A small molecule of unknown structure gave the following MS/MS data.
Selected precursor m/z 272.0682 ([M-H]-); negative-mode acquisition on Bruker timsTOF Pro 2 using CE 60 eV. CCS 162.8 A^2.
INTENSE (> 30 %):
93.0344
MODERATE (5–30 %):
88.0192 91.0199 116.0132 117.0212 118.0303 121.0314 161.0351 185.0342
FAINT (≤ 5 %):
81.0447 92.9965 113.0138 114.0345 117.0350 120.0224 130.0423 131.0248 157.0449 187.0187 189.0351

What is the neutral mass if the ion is [M-H]-? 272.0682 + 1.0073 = 273.0755 Da.
My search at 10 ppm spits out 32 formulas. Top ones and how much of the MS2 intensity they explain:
C13H11N3O4 +1.9 ppm, 96%
C10H12FN3O5 -2.3 ppm, 96%
C8H12ClN7O2 +5.0 ppm, 98%
Tie-break: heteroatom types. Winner C13H11N3O4 (+1.9 ppm, RDBE 10); runner-up C8H12ClN7O2 needs more element kinds.
Explaining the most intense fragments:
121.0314 C7H5O2-, loss of C6H5N3O2
118.0303 C7H4NO-, loss of C6H6N2O3
93.0344 C6H5O-, loss of C7H5N3O3
91.0199 C6H3O-, loss of C7H7N3O3
88.0192 C6H2N-, loss of C7H8N2O4
Structural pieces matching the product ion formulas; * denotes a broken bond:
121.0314 *c1ccc2c(c1)OCO2
Identified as Cc1cc(NC(=O)c2ccc3c(c2)OCO3)nc(=O)[nH]1 (molecular formula C13H11N3O4).
